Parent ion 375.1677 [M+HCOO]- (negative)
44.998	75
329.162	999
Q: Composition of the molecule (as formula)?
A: C17H22N4O3
Q: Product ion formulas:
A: 329.162 C17H21N4O3-
Q: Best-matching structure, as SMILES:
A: COCCOc1cc(CNC(=O)C2CCc3nc[nH]c3C2)ccn1
Q: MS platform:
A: Orbitrap ID-X
Q: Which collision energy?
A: NCE 15%
